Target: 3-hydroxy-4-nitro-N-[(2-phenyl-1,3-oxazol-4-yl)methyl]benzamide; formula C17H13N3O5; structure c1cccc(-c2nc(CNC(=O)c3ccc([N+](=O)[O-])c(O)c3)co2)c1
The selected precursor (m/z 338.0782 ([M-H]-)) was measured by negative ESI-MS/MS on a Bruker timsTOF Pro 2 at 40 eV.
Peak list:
strong (>30%): 138.0197 338.0784 163.0148 121.0166 120.0091 191.0091 91.0183 233.0434
medium (5-30%): 108.0209 137.0116 218.0199 323.0544 144.0450 150.0194 308.0786 162.0200 304.0710 246.0144 122.0246 147.0193
Ion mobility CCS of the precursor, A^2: 192.7
